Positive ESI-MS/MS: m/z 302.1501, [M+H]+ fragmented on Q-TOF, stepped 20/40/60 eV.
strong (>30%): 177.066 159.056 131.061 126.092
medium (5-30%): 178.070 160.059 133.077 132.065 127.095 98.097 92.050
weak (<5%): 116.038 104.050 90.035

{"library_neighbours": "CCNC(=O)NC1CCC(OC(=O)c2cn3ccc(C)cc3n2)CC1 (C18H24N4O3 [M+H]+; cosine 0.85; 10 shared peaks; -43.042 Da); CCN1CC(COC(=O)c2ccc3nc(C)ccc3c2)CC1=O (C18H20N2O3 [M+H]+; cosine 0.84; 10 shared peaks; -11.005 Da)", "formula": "C16H19N3O3", "fragments": "177.066 C9H9N2O2+, 159.056 C9H7N2O+, 126.092 C7H12NO+", "smiles": "C1CCCN(CCOC(=O)c2ccc3c(c2)ncn3C)C1=O", "name": "2-(2-oxopiperidin-1-yl)ethyl 1-methyl-1H-1,3-benzodiazole-5-carboxylate"}
